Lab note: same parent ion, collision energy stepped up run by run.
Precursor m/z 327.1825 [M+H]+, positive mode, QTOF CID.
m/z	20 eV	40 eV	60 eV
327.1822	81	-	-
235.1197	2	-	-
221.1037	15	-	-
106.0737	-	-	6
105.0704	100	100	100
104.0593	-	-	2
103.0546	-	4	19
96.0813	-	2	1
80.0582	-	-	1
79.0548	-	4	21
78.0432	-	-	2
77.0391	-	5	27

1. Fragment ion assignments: 221.1037 C10H13N4O2+; 105.0704 C8H9+; 103.0546 C8H7+; 79.0548 C6H7+; 77.0391 C6H5+
2. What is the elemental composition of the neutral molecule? C18H22N4O2
3. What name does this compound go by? rac-2-{5-[(1R,5R)-3-azabicyclo[3.2.0]heptan-1-yl]-1,2,4-oxadiazol-3-yl}-N-[(2-methylphenyl)methyl]acetamide
4. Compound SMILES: Cc1ccccc1CNC(=O)Cc1noc(C23CCC2CNC3)n1
